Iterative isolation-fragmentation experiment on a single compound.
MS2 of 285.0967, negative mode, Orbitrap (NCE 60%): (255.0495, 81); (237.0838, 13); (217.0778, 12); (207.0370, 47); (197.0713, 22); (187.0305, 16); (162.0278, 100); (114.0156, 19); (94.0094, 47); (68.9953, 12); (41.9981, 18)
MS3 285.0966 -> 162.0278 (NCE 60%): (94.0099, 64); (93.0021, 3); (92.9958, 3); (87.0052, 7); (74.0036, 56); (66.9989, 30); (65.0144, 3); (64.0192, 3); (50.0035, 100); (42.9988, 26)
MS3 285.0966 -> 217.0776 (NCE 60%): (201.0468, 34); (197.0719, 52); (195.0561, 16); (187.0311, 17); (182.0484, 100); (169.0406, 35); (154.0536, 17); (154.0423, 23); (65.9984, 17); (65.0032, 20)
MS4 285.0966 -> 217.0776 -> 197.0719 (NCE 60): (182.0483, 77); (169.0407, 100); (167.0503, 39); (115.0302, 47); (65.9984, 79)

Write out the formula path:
C12H12F3N4O- -(C7H9NO)-> C5H3F3N3-
- Which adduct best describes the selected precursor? [M-H]-
- Formula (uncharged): C12H13F3N4O
- Predicted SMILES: CCC(C)C1=NN(c2ccc(C(F)(F)F)nn2)C(=O)C1
